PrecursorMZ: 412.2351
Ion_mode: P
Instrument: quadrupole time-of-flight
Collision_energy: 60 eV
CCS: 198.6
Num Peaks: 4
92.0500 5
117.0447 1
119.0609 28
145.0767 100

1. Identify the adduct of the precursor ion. [M+H]+
2. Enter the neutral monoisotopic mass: 411.2270
3. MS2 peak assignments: 145.0767 C9H9N2+; 119.0609 C7H7N2+
4. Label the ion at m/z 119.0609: C7H7N2+
5. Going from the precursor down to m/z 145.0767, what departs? C13H21N3O3
6. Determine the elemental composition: C22H29N5O3
7. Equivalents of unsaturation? 11
8. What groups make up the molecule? tertiary amine, pyridine, piperidine, imidazole
9. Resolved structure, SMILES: CCOC1(c2nc(C3CCCO3)no2)CCN(Cc2cn3cc(C)ccc3n2)CC1
